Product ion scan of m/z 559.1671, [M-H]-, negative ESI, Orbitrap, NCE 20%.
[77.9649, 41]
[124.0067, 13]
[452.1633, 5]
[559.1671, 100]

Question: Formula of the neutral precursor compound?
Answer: C26H32N4O6S2
Question: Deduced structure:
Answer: CCNS(=O)(=O)NC(=O)c1csc(CN(CCCc2ccccc2)C(=O)c2cc(OC)c(C)c(OC)c2)n1
